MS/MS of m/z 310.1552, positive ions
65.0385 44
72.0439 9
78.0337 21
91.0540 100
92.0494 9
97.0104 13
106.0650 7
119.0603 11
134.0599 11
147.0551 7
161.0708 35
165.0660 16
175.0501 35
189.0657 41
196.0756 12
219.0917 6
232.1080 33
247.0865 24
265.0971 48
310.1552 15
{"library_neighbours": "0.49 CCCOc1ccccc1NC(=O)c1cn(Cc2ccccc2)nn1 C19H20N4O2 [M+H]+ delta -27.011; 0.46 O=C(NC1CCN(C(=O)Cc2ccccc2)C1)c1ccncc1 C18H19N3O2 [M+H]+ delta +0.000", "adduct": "[M+H]+", "formula": "C18H19N3O2", "fragments": "265.0971 C16H13N2O2+; 247.0865 C16H11N2O+; 232.1080 C12H14N3O2+; 189.0657 C10H9N2O2+; 175.0501 C9H7N2O2+; 161.0708 C9H9N2O+; 119.0603 C7H7N2+; 91.0540 C7H7+", "smiles": "Cc1nc2c(O)cc(C(=O)N(C)C)cc2n1Cc1ccccc1", "instrument": "Orbitrap ID-X, MSn scans merged into one pseudo-MS2", "collision_energy": "stepped or merged NCE 20/30/40/45/60"}
